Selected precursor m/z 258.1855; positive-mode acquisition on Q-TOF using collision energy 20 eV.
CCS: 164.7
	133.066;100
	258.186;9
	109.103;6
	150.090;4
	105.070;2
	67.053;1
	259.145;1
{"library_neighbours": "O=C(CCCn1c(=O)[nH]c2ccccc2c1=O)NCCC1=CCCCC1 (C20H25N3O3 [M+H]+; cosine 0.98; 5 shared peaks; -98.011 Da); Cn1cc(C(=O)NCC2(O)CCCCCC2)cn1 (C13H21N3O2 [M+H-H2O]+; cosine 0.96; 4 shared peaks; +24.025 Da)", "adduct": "[M+H-NH3]+", "candidate_formulas": "C17H26N2O (+0.9 ppm), C14H27FN2O2 (-3.2 ppm), C15H31O2P (-5.1 ppm), C16H31ClO (-5.7 ppm); 5 CHNOPSFCl formulas within 10 ppm", "formula": "C17H26N2O", "rdbe": "6", "smiles": "CCc1ccccc1C(=O)NCC1CCC(CN)CC1", "name": "2-ethyl-N-{[(1r,4r)-4-(aminomethyl)cyclohexyl]methyl}benzamide"}
